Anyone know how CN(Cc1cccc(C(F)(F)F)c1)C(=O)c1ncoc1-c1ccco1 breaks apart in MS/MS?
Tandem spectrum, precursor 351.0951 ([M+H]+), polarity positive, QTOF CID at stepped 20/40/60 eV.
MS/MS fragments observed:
# WEAK (<5%)
209.057, 119.030, 300.047, 139.036
# MEDIUM (5-30%)
109.046, 351.096, 294.074, 78.034, 95.013, 134.024, 173.022
# STRONG (>30%)
159.042, 162.019, 106.029, 320.053, 311.082
CCS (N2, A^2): 172.5
